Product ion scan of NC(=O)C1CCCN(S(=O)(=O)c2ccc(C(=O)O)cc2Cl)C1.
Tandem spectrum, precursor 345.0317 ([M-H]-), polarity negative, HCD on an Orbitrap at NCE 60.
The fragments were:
major (>30%): m/z 189.9731; 174.9618; 98.0605; 41.9980
moderate (5-30%): m/z 126.0111; 111.0003; 92.0505; 63.9619
